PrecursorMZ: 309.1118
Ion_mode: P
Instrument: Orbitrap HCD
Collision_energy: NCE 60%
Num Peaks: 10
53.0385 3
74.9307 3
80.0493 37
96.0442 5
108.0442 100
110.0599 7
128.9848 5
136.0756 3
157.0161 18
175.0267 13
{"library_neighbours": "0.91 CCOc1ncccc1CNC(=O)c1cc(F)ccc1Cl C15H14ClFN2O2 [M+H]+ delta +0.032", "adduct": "[M+H]+", "neutral_mass": "308.1040", "formula": "C14H17ClN4O2", "fragments": "157.0161 C6H6ClN2O+, 128.9848 C4H2ClN2O+, 110.0599 C6H8NO+, 108.0442 C6H6NO+, 96.0442 C5H6NO+, 80.0493 C5H6N+", "smiles": "CCOc1ncccc1CNC(=O)c1nn(CC)cc1Cl", "name": "4-CHLORO-N-[(2-ETHOXYPYRIDIN-3-YL)METHYL]-1-ETHYL-1H-PYRAZOLE-3-CARBOXAMIDE"}
